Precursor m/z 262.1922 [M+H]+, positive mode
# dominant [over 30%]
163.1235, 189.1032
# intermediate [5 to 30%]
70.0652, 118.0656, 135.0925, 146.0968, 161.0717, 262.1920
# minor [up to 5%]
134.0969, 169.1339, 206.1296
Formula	C15H23N3O
Diagnostic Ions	70.0652 = pyrrolinium (proline/pyrrolidine immonium)
Smiles	CCC(C)NC(=O)N1CCC(Nc2ccccc2)C1
Instrument	Bruker timsTOF Pro 2
Collision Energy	20 eV
Ccs	164.3
